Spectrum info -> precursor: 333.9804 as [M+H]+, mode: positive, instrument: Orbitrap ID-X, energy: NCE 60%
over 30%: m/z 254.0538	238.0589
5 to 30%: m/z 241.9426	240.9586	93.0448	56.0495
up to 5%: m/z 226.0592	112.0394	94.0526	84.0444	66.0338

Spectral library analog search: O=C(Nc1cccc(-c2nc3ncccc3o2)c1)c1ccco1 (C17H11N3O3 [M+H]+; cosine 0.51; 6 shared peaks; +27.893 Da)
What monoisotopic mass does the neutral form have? 332.9725
Formula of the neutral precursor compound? C11H7BrF3N3O
Which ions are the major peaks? 254.0538 C11H7F3N3O+; 240.9586 C6H5BrF3N2+; 238.0589 C11H7F3N3+
List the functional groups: pyridine, trifluoromethyl, aryl bromide
Annotation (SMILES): n1cccc(O)c1Nc1ncc(C(F)(F)F)cc1Br
